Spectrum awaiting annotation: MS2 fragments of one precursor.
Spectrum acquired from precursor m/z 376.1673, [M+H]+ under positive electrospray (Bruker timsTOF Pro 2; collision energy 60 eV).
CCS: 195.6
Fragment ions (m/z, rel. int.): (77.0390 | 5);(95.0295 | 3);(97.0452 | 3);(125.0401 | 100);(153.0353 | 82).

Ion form [M+H]+; neutral M computed as 376.1673 - 1.0073 = 375.1600.
85 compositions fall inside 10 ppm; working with C19H22FN3O4 (+1.6 ppm; RDBE 10).
Consistent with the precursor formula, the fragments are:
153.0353 C8H6FO2+, loss of C11H17N3O2
125.0401 C7H6FO+, loss of C12H17N3O3
95.0295 C6H4F+, loss of C13H19N3O4
77.0390 C6H5+, loss of C13H18FN3O4; phenyl
Product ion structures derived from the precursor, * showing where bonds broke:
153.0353 *Cc1ccc(C(=O)O)cc1F
125.0401 *C(=O)c1ccc(*)c(F)c1
95.0295 *c1ccc(*)c(F)c1
This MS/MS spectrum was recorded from C1CN(Cc2ccc(C(=O)O)cc2F)CCC1(OC)c1nc(C2CC2)no1, which has the formula C19H22FN3O4.
